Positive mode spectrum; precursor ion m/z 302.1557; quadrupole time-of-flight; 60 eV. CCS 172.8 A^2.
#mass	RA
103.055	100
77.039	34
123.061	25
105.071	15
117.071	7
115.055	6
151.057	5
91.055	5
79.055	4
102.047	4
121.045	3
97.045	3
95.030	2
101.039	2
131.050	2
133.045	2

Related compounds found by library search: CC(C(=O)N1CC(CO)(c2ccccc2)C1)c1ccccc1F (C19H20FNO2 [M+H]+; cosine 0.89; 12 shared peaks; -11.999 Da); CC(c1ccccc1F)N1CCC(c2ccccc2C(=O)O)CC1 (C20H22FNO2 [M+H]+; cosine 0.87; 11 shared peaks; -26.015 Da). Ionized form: [M+H]+. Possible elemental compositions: C11H20FN7S (-0.2 ppm), C9H22F2N5O2P (+1.7 ppm), C18H20FNO2 (+2.0 ppm), C15H24FNO2S (-9.1 ppm); 25 CHNOPSFCl formulas within 10 ppm. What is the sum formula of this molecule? C18H20FNO2. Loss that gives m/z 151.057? C9H13NO. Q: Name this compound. [3-(1-{[(4R)-8-fluoro-3,4-dihydro-2H-1-benzopyran-4-yl]amino}ethyl)phenyl]methanol. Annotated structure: c1cc(F)c2c(c1)C(NC(C)c1cccc(CO)c1)CCO2.
